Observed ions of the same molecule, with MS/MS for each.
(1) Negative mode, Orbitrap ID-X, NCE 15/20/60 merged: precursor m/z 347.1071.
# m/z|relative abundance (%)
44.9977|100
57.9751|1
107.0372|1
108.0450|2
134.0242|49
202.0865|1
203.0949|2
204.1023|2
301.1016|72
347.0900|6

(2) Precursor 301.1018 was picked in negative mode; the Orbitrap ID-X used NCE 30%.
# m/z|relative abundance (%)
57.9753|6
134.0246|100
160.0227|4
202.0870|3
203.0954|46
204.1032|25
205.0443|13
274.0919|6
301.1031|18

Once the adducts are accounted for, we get 302.1089 from 347.1071 as [M+HCOO]-, 302.1091 from 301.1018 as [M-H]-.
{"formula": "C16H18N2O2S", "fragments": "from the [M+HCOO]- precursor, 301.1016 C16H17N2O2S-, 134.0242 C7H4NO2-", "smiles": "O=C(Nc1cccc(OCc2cscn2)c1)C1CCCC1"}
